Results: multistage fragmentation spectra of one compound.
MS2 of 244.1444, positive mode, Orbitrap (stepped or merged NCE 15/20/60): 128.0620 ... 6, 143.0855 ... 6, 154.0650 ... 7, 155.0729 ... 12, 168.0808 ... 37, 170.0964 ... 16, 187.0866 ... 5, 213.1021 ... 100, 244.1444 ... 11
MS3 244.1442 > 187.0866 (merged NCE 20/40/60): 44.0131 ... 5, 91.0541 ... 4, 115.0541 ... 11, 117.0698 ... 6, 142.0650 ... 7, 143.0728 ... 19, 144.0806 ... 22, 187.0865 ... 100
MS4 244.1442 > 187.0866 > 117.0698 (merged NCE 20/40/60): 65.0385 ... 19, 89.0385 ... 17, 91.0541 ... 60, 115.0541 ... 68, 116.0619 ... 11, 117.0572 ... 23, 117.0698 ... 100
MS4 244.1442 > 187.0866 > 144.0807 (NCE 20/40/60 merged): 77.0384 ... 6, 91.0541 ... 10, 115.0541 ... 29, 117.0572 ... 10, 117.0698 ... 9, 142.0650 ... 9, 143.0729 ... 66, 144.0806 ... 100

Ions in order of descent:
C14H18N3O+ -(C3H7N)-> C11H11N2O+ -(CHNO)-> C10H10N+
Q: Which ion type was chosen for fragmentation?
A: [M+H]+
Q: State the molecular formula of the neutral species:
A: C14H17N3O
Q: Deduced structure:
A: CNC1CCc2[nH]c3ccc(C(N)=O)cc3c2C1
Q: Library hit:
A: Frovatriptan
